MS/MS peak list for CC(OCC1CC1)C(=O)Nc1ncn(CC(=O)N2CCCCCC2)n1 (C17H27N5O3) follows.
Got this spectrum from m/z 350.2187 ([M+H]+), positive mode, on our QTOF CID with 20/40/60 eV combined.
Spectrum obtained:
Dominant: 350.2191 [C17H28N5O3+]	98.0967 [C6H12N+]	296.1723 [C13H22N5O3+]	224.1512 [C10H18N5O+]
Intermediate: 250.1670 [C12H20N5O+]	278.1978 [C14H24N5O+]	304.2136 [C16H26N5O+]	140.1074 [C8H14NO+]	112.1125 [C7H14N+]	278.1618 [C13H20N5O2+]
Minor: 100.1122 [C6H14N+]	236.1512 [C11H18N5O+]
Ion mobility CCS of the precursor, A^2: 194.1
